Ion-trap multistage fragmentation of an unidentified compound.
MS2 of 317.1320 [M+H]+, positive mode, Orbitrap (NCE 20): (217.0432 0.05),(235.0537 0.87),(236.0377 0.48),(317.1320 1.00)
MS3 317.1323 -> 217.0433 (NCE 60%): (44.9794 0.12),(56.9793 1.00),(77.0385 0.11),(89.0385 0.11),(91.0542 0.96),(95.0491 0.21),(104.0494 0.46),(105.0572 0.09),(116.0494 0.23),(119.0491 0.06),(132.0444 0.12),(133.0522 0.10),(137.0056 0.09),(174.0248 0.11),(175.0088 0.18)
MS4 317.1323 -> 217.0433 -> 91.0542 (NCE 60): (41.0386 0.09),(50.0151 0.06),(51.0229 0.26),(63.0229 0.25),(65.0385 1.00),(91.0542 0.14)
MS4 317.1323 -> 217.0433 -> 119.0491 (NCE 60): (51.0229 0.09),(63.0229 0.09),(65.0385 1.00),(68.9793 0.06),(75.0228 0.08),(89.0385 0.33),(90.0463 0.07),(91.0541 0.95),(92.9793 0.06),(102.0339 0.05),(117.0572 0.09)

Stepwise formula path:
C17H21N2O2S+ -(C6H12O)-> C11H9N2OS+ -(C4H2N2OS)-> C7H7+
Q: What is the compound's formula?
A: C17H20N2O2S
Q: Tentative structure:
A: COc1ccccc1-c1nc(C(=O)NC2CCCCC2)cs1
